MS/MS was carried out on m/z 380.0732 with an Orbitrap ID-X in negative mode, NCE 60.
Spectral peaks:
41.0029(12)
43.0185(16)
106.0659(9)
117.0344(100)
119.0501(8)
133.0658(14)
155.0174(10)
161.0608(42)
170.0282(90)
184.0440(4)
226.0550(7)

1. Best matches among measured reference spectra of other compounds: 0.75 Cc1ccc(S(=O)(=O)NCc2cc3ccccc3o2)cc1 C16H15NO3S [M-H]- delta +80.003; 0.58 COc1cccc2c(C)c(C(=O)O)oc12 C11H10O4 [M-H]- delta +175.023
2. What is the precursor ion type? [M+Cl]-
3. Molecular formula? C18H19NO4S
4. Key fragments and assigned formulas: 170.0282 C7H8NO2S-, 161.0608 C10H9O2-, 133.0658 C9H9O-, 117.0344 C8H5O-, 43.0185 C2H3O-
5. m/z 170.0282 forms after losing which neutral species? C11H11ClO2
6. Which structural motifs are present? alcohol, sulfonamide, benzene ring, furan
7. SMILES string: c1ccc(S(=O)(=O)NCCC(O)c2cc3ccccc3o2)cc1C
